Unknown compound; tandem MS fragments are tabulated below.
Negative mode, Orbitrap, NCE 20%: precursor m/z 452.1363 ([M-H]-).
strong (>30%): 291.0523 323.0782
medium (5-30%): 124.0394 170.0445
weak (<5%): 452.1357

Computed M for [M-H]-: 452.1363 + 1.0073 = 453.1436
Exam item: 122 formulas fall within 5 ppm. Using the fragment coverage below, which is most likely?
C25H19N5O4 -0.3 ppm, 100%
C19H26F3NO6S +0.6 ppm, 100%
C17H23N7O6S +1.2 ppm, 100%
C24H24ClN3O4 -4.3 ppm, 100%
Coverage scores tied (C24H24ClN3O4, C25H19N5O4); formula set to C24H24ClN3O4 (-4.3 ppm, RDBE 14).
Here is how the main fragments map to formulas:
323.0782 C15H16ClN2O4-, loss of C9H7N
291.0523 C14H12ClN2O3-, loss of C10H11NO
170.0445 C7H8NO4-, loss of C17H15ClN2
124.0394 C6H6NO2-, loss of C18H17ClN2O2
Structural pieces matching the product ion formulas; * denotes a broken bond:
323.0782 *C(NC(=O)C1CC(=O)N(Cc2ccc(Cl)cc2)C1)C(=O)OC
291.0523 *C(=O)C(*)NC(=O)C1CC(=O)N(Cc2ccc(Cl)cc2)C1
124.0394 *CN1CC(C(*)=O)CC1=O
The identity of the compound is c1cc(CN2CC(C(=O)NC(Cc3c[nH]c4ccccc34)C(=O)OC)CC2=O)ccc1Cl, formula C24H24ClN3O4.
To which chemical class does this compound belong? Peptidomimetics / Hybrid peptides
